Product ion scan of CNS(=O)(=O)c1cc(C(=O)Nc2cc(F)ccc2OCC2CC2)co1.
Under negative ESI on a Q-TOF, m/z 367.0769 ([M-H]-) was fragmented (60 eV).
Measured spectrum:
93.996:296 125.028:812 149.027:96 152.016:999
